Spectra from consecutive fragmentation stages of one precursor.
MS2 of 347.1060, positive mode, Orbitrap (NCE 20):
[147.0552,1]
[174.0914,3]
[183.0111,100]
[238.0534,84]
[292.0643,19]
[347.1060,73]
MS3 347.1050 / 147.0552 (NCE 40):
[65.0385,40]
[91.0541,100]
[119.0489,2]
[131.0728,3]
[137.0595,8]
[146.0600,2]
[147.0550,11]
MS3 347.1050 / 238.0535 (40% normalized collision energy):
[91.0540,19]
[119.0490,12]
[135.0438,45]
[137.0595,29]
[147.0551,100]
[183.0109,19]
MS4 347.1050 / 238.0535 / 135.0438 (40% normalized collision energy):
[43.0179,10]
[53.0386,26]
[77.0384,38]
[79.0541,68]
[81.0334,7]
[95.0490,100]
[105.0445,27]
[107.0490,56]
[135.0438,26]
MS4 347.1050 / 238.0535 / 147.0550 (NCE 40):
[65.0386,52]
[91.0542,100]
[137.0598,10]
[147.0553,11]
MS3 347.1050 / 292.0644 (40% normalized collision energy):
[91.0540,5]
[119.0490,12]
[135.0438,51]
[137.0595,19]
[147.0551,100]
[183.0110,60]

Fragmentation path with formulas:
C17H19N2O4S+, minus C9H12O3S gives C8H7N2O+
C17H19N2O4S+, minus C6H7NO gives C11H12NO3S+
Precursor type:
[M+H]+
What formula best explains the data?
C17H18N2O4S
Structure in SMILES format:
Cc1cc(OC2CN(S(=O)(=O)c3ccc4c(c3)CCO4)C2)ccn1
